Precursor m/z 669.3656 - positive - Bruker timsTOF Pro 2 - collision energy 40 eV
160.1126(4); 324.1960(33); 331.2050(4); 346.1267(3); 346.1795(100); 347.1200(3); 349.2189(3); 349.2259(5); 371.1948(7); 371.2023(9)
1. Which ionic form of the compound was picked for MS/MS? [2M+Na]+
2. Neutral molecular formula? C21H25NO2
3. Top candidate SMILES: Cc1ccc(C)c(CC(=O)N2CCC(CO)(c3ccccc3)C2)c1
